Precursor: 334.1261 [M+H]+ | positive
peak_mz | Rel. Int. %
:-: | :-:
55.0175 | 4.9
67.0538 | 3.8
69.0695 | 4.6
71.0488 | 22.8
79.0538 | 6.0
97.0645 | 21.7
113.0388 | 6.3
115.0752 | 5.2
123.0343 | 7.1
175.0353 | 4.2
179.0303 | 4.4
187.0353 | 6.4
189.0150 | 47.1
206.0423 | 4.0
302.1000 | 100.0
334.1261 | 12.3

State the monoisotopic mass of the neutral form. 333.1188
Formula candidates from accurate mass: C15H18F3NO4 (+0.1 ppm), C10H24NO9P (-0.1 ppm), C21H19NOS (+0.3 ppm), C8H18F3N7O2S (-2.0 ppm); 33 CHNOPSFCl formulas within 5 ppm
Formula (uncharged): C15H18F3NO4
What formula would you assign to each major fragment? 302.1000 C14H15F3NO3+; 115.0752 C6H11O2+; 97.0645 C6H9O+; 79.0538 C6H7+; 71.0488 C4H7O+
What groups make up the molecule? amide, methoxy, benzene ring, trifluoromethyl
SMILES: COCC(NC(=O)c1ccc(OC(F)(F)F)cc1)C1CCCO1
Instrument: Orbitrap ID-X
Which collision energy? stepped or merged NCE 20/30/60
